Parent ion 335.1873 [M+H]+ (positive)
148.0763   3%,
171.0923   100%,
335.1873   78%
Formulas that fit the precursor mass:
C12H24ClFN8 (+1.1 ppm), C20H22N4O (+2.0 ppm), C19H26O5 (+6.0 ppm), C13H27N4O4P (+9.1 ppm); 32 CHNOPSFCl formulas within 10 ppm
Give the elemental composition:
C20H22N4O
Compound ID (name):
N-{3-[({1-[4-(1H-imidazol-1-yl)phenyl]ethyl}amino)methyl]phenyl}acetamide
Proposed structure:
CC(=O)Nc1cccc(CNC(C)c2ccc(-n3ccnc3)cc2)c1
Instrument:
Bruker timsTOF Pro 2
Collision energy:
20 eV
Collision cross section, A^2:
175.5
